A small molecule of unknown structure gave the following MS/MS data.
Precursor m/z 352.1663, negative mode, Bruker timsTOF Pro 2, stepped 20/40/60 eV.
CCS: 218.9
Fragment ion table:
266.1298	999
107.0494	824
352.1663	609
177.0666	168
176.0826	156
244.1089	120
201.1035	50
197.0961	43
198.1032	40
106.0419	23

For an [M-H]- ion, the uncharged species has mass 352.1663 + 1.0073 = 353.1736 Da.
Formula: C20H23N3O3, -1.0 ppm, RDBE 11 (one of 47 candidates at 10 ppm).
So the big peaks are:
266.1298 C16H16N3O-, loss of C4H6O2
244.1089 C13H14N3O2-, loss of C7H8O
198.1032 C12H12N3-, loss of C8H10O3
177.0666 C9H9N2O2-, loss of C11H13NO
176.0826 C9H10N3O-, loss of C11H12O2
107.0494 C7H7O-, loss of C13H15N3O2
Explained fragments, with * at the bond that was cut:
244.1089 *C(CC)C(=O)Nc1ccc(NC(=O)C2CC2)nc1
177.0666 *OC(CC)C(=O)Nc1ccc(*)nc1
176.0826 *Nc1ccc(NC(=O)C2CC2)nc1
107.0494 *Oc1ccccc1C
Compound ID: N-{5-[2-(2-methylphenoxy)butanamido]pyridin-2-yl}cyclopropanecarboxamide; molecular formula C20H23N3O3; SMILES CCC(Oc1ccccc1C)C(=O)Nc1ccc(NC(=O)C2CC2)nc1
Stereoisomers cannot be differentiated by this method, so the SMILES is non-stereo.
